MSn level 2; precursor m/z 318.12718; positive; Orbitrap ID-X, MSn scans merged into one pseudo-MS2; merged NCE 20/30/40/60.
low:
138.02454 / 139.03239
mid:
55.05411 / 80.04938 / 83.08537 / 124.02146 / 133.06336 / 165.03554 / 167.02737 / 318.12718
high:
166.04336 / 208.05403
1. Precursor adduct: [M+H]+
2. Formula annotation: C16H19N3O2S
3. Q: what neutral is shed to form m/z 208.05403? C7H10O
4. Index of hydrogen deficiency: 9
5. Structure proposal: CC(=O)Nc1ccc2nc(NC(=O)C3CCCCC3)sc2c1
